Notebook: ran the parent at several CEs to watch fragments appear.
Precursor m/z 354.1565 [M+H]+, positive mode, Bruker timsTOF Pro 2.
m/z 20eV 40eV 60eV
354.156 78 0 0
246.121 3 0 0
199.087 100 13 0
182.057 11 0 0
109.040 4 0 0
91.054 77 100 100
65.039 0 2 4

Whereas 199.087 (C12H11N2O+) is the most intense fragment under gentle conditions, 91.054 (C7H7+) prevails under harsh ones.
1. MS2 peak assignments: 199.087 C12H11N2O+, 182.057 C7H8N3O3+, 91.054 C7H7+
2. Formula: C18H19N5O3
3. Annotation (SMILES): Cc1c(C(=O)N2CCC3(C2)NC(=O)NC3=O)cnn1Cc1ccccc1
